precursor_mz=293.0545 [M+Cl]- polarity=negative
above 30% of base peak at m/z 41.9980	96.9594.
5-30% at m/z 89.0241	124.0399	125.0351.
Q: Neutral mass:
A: 258.0852
Q: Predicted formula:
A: C10H14N2O6
Q: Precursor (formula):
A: C10H14ClN2O6-
Q: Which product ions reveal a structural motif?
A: 41.9980 = cyanate
Q: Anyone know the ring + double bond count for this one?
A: 5
Q: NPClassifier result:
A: Carbohydrates > Nucleosides > Pyrimidine nucleos(t)ides
Q: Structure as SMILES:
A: Cc1cn(C2OC(CO)C(O)C2O)c(=O)[nH]c1=O
Q: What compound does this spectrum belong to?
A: 5-Methyluridine
Q: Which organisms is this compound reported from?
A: Ctenodiscus crispatus
Q: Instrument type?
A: Orbitrap ID-X
Q: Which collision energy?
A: 60% (normalized)
